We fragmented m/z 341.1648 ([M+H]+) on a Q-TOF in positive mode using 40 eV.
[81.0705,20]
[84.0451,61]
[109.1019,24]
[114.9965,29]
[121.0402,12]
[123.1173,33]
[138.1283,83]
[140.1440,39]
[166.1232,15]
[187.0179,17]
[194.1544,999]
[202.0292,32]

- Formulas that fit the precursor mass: C12H25FN4O4S (-1.6 ppm), C15H24N4O3S (+1.8 ppm), C12H20N8O4 (-9.5 ppm); 46 CHNOPSFCl formulas within 10 ppm
- So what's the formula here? C15H24N4O3S
- DBE: 6
- Please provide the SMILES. CC1(C)CN(C(=O)CCn2cc(S(N)(=O)=O)cn2)C2CCCC21
